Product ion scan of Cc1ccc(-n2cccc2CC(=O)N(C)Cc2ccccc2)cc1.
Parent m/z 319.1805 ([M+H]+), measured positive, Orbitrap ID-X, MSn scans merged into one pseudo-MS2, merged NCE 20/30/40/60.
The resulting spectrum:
65.0385  25 <C5H5+>
91.0541  100 <C7H7+>
122.0963  24 <C8H12N+>
154.0650  38 <C11H8N+>
155.0727  25 <C11H9N+>
170.0964  70 <C12H12N+>
260.1434  88
319.1801  31 <C21H23N2O+>
